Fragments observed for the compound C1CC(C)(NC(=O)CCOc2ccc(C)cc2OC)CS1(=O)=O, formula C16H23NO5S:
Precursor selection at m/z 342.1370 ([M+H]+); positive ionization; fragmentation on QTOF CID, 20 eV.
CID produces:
up to 5%:
133.032
5 to 30%:
342.138 / 192.103 / 151.076 / 150.059
over 30%:
193.087
